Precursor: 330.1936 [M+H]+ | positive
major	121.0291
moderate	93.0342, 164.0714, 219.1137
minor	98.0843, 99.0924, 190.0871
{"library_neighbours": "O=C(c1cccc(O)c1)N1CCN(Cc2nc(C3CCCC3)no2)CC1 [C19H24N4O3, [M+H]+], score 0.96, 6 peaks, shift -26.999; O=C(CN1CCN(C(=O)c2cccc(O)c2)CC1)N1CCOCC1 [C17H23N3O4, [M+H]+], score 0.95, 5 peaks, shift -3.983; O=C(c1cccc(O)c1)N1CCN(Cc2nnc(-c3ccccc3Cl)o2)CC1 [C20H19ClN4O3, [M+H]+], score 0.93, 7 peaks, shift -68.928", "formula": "C17H23N5O2", "precursor_ion": "C17H24N5O2+", "fragments": "219.1137 C12H15N2O2+; 164.0714 C9H10NO2+; 121.0291 C7H5O2+", "smiles": "CCn1c(C)nnc1CN1CCN(C(=O)c2cccc(O)c2)CC1", "instrument": "Bruker timsTOF Pro 2", "collision_energy": "40 eV"}
